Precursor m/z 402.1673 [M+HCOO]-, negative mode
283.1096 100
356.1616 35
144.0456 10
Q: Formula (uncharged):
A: C19H23N3O4
Q: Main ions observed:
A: 356.1616 C19H22N3O4-, 283.1096 C16H15N2O3-, 144.0456 C9H6NO-
Q: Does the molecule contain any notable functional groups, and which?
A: amide; alcohol; benzene ring; pyridine; piperidine
Q: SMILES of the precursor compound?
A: CNC(=O)CC1(O)CCCN(C(=O)Cn2ccc3ccccc3c2=O)C1
Q: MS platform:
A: Bruker timsTOF Pro 2
Q: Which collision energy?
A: 20 eV
Q: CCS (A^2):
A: 197.6
